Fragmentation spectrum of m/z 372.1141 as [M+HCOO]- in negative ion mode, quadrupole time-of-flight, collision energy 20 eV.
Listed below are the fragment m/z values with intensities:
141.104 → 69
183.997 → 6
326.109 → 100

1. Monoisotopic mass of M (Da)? 327.1150
2. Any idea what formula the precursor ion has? C16H20ClFN3O4-
3. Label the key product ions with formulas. 326.109 C15H18ClFN3O2-, 183.997 C8H4ClFNO-, 141.104 C7H13N2O-
4. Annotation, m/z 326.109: C15H18ClFN3O2-
5. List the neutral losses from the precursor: CH2O2 (formic acid from the adduct) to 326.109
6. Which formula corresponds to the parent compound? C15H19ClFN3O2
7. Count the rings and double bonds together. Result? 7
8. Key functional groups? amide; urea; benzene ring; piperidine; aryl fluoride; aryl chloride
9. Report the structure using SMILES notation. C(=O)(NCc1ccc(F)c(Cl)c1)N1CCC(NC(C)=O)CC1
